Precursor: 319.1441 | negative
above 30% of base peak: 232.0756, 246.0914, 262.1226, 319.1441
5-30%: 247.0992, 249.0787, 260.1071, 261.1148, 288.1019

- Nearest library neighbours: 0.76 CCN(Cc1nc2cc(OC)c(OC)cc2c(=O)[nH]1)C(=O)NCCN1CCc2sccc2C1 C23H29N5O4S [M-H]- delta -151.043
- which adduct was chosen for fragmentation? [M-H]-
- what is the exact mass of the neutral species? 320.1525
- Which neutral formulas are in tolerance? C12H21F5N2O2 (-2.9 ppm), C20H20N2O2 (-3.4 ppm), C12H22ClFN6O (-4.3 ppm); 17 CHNOPSFCl formulas within 5 ppm
- State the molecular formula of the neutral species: C20H20N2O2
- What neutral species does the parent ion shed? CH5N (methylamine) to 288.1019
- SMILES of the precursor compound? COc1cccc(-c2[nH]c3ccccc3c2C2CCC(=O)N2C)c1
- Instrument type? Orbitrap ID-X
- CE: NCE 45%
